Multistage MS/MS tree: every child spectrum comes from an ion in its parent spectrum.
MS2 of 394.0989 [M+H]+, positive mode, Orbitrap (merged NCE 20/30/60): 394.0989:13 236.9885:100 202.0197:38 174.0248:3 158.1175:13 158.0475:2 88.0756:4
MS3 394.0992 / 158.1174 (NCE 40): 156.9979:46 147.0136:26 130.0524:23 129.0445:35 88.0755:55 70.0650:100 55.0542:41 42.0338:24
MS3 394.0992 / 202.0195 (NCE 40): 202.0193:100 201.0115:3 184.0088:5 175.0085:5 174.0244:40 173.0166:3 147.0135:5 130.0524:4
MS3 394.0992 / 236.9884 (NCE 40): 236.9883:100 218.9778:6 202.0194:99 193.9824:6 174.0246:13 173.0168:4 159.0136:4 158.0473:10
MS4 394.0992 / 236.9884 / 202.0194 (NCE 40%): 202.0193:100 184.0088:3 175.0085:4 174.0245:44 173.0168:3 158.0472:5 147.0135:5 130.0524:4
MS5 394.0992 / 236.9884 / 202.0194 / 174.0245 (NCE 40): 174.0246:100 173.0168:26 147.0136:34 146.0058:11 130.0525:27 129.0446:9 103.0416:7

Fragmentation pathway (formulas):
C18H21ClN3O3S+, minus C10H5ClN2OS gives C8H16NO2+
C18H21ClN3O3S+, minus C8H15NO2 gives C10H6ClN2OS+, minus Cl gives C10H6N2OS+, minus CO gives C9H6N2S+
Neutral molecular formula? C18H20ClN3O3S. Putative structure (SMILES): CC1CN(C(=O)Nc2cccnc2-c2ccc(Cl)s2)CC2(CCOC2)O1.
